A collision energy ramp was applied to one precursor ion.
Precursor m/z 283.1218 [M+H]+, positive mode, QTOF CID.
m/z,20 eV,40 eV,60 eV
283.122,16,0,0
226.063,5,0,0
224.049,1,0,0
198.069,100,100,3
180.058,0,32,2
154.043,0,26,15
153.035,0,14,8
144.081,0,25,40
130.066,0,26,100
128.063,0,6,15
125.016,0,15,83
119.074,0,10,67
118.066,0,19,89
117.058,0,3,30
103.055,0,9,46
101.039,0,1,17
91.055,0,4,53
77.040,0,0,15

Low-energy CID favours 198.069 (C10H13ClNO+), whereas high-energy CID favours 130.066 (C9H8N+).
1. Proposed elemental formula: C14H19ClN2O2
2. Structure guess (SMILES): CCC(N)C(=O)N1CCOC(c2ccccc2Cl)C1
